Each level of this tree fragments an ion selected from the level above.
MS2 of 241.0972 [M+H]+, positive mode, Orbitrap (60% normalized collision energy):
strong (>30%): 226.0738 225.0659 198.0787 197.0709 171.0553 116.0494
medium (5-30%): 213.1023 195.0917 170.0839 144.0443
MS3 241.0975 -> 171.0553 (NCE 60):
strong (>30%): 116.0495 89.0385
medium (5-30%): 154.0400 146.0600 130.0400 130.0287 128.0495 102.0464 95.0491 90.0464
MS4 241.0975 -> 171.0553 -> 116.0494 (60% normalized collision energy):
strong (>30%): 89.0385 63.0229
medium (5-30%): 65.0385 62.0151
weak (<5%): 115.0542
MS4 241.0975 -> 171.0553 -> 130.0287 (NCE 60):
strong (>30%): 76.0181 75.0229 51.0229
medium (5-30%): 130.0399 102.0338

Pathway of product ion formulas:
C14H13N2O2+ -(C4H6O)-> C10H7N2O+ -(C2HNO)-> C8H6N+
C14H13N2O2+ -(C4H6O)-> C10H7N2O+ -(C2H3N)-> C8H4NO+
Which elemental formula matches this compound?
C14H12N2O2
Structure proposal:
O=C1C(=O)c2[nH]c(C(C)C)nc2-c2ccccc21
